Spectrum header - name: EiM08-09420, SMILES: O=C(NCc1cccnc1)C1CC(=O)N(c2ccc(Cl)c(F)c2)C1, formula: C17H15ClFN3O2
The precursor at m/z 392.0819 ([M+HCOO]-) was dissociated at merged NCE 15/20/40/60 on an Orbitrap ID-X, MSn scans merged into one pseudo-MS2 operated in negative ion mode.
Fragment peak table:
strong (>30%): 189.0670 [C10H9N2O2-]
medium (5-30%): 41.9983 [CNO-] 55.0188 [C3H3O-] 92.0504 [C6H6N-] 97.0170 133.0407 [C7H5N2O-] 161.0355 161.0719 [C9H9N2O-] 346.0781
weak (<5%): 44.9978 105.0459 [C6H5N2-] 146.0611 [C9H8NO-]
